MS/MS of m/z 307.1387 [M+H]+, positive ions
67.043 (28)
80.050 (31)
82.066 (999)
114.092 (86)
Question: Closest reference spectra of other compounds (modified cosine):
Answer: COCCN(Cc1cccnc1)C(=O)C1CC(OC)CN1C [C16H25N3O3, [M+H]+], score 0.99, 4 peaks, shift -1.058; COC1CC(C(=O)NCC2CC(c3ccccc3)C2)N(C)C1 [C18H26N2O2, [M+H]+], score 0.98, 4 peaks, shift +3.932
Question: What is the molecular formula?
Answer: C12H17F3N4O2
Question: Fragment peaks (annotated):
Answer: 114.092 C6H12NO+; 82.066 C5H8N+
Question: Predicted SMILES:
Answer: COC1CC(C(=O)Nc2cnn(CC(F)(F)F)c2)N(C)C1
Question: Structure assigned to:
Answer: (2S,4S)-4-methoxy-1-methyl-N-[1-(2,2,2-trifluoroethyl)-1H-pyrazol-4-yl]pyrrolidine-2-carboxamide
Question: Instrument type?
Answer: Bruker timsTOF Pro 2
Question: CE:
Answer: 60 eV
